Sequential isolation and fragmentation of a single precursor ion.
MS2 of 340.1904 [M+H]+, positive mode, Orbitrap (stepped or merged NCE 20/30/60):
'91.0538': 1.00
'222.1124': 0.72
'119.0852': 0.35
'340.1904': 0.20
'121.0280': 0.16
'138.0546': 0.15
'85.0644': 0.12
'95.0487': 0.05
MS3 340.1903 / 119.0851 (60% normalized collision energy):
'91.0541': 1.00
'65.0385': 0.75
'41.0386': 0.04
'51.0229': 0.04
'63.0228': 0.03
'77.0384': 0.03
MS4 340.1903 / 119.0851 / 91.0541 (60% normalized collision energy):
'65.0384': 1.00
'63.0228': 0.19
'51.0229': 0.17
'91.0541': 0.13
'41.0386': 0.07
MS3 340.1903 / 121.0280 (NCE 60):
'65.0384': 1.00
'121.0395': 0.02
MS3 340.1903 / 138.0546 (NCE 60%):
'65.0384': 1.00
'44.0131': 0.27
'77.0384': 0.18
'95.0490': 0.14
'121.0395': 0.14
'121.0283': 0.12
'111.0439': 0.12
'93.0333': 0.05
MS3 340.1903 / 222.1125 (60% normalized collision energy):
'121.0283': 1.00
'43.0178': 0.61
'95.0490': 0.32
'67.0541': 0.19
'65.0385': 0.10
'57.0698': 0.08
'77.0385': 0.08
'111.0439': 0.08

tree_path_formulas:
C21H26NO3+, minus C12H15NO3 gives C9H11+, minus C2H4 gives C7H7+
C21H26NO3+, minus C14H21NO gives C7H5O2+
C21H26NO3+, minus C14H18O gives C7H8NO2+
C21H26NO3+, minus C9H10 gives C12H16NO3+
1. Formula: C21H25NO3
2. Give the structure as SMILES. c1ccc(C(CC)NC(=O)c2ccc(OCC3CCCO3)cc2)cc1
3. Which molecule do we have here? N-(1-phenylpropyl)-4-(tetrahydro-2-furanylmethoxy)benzamide
